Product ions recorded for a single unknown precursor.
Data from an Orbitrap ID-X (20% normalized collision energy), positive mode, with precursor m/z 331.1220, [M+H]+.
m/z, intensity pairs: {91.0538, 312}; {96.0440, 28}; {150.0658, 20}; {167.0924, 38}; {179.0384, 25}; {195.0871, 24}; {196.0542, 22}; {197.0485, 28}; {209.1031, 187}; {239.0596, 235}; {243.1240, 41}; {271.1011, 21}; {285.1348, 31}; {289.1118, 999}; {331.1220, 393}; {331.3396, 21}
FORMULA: C16H18N4O2S
SMILES: CC(=O)Nc1c2c(nn1CC(=O)NCc1ccccc1)CSC2
